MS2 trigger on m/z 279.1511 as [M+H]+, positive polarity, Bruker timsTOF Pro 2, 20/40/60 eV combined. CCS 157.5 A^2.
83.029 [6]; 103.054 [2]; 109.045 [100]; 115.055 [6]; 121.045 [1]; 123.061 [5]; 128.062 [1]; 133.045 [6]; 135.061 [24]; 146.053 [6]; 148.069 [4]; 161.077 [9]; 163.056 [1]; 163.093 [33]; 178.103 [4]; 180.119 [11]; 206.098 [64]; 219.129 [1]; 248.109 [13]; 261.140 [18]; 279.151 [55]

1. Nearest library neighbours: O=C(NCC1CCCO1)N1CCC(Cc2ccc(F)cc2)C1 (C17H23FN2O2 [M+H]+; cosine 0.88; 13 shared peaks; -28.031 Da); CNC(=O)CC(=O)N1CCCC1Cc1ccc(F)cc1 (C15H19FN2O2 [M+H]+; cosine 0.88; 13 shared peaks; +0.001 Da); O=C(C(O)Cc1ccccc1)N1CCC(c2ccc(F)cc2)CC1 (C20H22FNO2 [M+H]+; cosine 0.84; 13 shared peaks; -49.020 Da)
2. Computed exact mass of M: 278.1431
3. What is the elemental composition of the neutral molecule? C15H19FN2O2
4. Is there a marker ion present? 109.045 = fluorobenzyl
5. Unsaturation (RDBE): 7
6. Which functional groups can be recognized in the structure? amide, benzene ring, pyrrolidine, aryl fluoride
7. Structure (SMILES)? CNC(=O)CC(=O)N1CCC(Cc2ccc(F)cc2)C1
